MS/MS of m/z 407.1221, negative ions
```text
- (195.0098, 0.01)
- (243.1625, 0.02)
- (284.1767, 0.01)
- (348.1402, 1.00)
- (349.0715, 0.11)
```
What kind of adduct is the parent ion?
[M-H]-
Which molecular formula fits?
C18H24N4O3S2
Identify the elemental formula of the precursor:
C18H23N4O3S2-
Structure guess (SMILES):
CC(CC(=O)Nc1ccc(S(=O)(=O)Nc2nncs2)cc1)C1CCCCC1
Instrument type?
Bruker timsTOF Pro 2
Energy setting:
40 eV
Collision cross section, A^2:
193.1
